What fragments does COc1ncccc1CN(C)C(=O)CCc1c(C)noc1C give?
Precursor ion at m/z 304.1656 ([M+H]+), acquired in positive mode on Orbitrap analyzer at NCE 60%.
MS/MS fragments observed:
(110.0596 100)
(122.0596 22)
(94.0647 17)
(92.0491 7)
(65.0382 5)
(68.0491 4)
(108.0440 3)
(124.0753 3)
